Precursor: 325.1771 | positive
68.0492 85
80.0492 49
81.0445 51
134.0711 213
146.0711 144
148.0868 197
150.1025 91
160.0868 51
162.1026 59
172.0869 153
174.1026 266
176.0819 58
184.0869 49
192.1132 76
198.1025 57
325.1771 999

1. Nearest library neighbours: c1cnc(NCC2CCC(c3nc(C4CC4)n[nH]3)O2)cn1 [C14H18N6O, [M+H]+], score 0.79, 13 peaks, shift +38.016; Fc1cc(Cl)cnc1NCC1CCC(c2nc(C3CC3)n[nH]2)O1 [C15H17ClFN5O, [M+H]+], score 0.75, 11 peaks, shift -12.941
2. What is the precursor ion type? [M+H]+
3. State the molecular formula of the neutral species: C17H20N6O
4. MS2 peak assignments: 192.1132 C10H14N3O+; 174.1026 C10H12N3+; 172.0869 C10H10N3+; 150.1025 C8H12N3+; 148.0868 C8H10N3+; 146.0711 C8H8N3+; 134.0711 C7H8N3+; 68.0492 C4H6N+
5. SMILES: n1c(C2CC2)n[nH]c1C1CCC(CNc2cc(C)ncc2C#N)O1
6. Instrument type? Orbitrap ID-X
7. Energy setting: NCE 20/45/60 merged
